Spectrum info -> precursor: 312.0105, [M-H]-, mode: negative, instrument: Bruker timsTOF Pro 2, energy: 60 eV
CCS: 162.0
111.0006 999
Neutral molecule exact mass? 313.0176
State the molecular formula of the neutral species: C13H12ClNO4S
Interpreted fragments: 111.0006 C6H4Cl-
Translate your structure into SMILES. COc1ccc(Cl)cc1S(=O)(=O)Nc1ccccc1O
